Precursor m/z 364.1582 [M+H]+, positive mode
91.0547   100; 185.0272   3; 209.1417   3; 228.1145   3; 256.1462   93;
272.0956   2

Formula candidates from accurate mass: C19H25NO4S (+1.4 ppm), C11H21F4N5O4 (-5.6 ppm), C16H29NO4S2 (-7.9 ppm); 70 CHNOPSFCl formulas within 10 ppm. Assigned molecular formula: C19H25NO4S. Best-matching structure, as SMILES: CCOc1ccc(OCC)c(S(=O)(=O)N(CC)Cc2ccccc2)c1. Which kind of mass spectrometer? Bruker timsTOF Pro 2. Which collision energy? 20 eV. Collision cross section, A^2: 180.5.
